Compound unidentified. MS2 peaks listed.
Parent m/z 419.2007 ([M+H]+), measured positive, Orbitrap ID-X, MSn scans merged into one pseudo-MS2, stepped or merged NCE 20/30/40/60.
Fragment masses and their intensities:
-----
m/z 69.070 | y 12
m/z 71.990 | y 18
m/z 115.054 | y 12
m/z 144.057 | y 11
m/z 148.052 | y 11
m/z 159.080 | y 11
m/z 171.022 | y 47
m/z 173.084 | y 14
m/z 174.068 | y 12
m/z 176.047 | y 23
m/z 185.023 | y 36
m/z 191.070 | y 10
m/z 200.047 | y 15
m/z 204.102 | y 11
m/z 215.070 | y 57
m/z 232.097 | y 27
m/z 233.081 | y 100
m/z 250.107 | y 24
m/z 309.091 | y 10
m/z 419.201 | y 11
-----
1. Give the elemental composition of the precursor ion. C22H31N2O4S+
2. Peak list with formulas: 250.107 C13H16NO4+; 233.081 C13H13O4+; 232.097 C13H14NO3+; 215.070 C13H11O3+; 173.084 C11H11NO+; 171.022 C6H7N2O2S+; 71.990 C2H2NS+; 69.070 C5H9+
3. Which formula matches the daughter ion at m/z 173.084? C11H11NO+
4. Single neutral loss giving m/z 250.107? C9H15NS
5. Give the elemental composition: C22H30N2O4S
6. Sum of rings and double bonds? 9
7. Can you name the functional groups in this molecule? ester; methoxy; benzene ring
8. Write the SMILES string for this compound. COc1ccc(OC)c(C2NC(=S)NC(C)=C2C(=O)OC2CCC(C)C(C)C2)c1
